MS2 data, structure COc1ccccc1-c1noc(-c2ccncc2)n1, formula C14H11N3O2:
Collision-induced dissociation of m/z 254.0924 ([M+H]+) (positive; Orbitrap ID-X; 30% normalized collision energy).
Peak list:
79.041:999[C5H5N+] 107.036:207 254.093:176[C14H12N3O2+] 106.028:94 111.031:62 211.074:21
